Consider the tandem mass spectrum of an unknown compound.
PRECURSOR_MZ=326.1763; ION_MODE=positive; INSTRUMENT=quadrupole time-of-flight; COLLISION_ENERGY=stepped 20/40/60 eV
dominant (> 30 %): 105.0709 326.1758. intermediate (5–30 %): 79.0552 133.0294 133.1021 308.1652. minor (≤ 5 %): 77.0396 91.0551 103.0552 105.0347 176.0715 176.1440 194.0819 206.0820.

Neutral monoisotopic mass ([M+H]+): 326.1763 - 1.0073 = 325.1690 Da
The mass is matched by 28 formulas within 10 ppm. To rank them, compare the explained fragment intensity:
C17H24FNO4 +0.3 ppm, 100%
C13H23N7OS +1.7 ppm, 100%
C20H23NO3 +3.8 ppm, 100%
Tie-break: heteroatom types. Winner C20H23NO3 (+3.8 ppm, RDBE 10); runner-up C17H24FNO4 needs more element kinds.
Peak-by-peak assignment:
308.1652 C20H22NO2+, loss of water (H2O)
133.1021 C10H13+, loss of C10H11NO3
133.0294 C8H5O2+, loss of C12H19NO
105.0709 C8H9+, loss of C12H15NO3
79.0552 C6H7+, loss of C14H17NO3
Correct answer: C(=O)(O)c1cccc2c1OCCN(CC(C)c1ccc(C)cc1)C2 with formula C20H23NO3
